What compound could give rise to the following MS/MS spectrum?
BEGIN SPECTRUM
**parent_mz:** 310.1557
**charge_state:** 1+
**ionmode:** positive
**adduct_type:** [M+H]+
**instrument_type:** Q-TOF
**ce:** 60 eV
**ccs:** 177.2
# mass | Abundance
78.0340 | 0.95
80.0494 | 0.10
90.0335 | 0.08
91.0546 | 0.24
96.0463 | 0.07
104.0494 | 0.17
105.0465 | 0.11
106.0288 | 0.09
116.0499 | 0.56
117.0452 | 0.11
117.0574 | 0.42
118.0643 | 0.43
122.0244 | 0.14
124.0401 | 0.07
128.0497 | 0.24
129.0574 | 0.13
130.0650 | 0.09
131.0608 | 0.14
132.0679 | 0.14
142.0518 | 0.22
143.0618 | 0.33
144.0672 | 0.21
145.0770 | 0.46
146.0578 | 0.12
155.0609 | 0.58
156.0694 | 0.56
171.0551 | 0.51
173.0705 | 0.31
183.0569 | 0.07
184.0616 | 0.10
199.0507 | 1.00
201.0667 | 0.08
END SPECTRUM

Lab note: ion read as [M+H]+, so M = 310.1557 - 1.0073 = 309.1484 Da.
There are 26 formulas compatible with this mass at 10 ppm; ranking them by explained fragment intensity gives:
C18H19N3O2 +2.3 ppm, 97%
C11H16FN9O +7.2 ppm, 95%
C11H19N9S 0.0 ppm, 94%
No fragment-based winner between C18H19N3O2 and C11H16FN9O; C18H19N3O2 is assigned (+2.3 ppm, RDBE 11).
Annotated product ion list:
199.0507 C11H7N2O2+, loss of C7H13N
173.0705 C10H9N2O+, loss of C8H11NO
171.0551 C10H7N2O+, loss of C8H13NO
156.0694 C10H8N2+, loss of C8H12NO2
155.0609 C10H7N2+, loss of C8H13NO2
145.0770 C9H9N2+, loss of C9H11NO2
143.0618 C9H7N2+, loss of C9H13NO2
118.0643 C8H8N+, loss of C10H12N2O2
78.0340 C5H4N+, loss of C13H16N2O2
The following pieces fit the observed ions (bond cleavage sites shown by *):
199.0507 *C(=O)c1cccnc1Oc1cccnc1
173.0705 *c1cccnc1Oc1cccnc1
171.0551 *c1cccnc1Oc1cccnc1
78.0340 *c1cccnc1
The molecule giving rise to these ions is O=C(c1cccnc1Oc1cccnc1)N1CC2CCCC2C1 (C18H19N3O2).
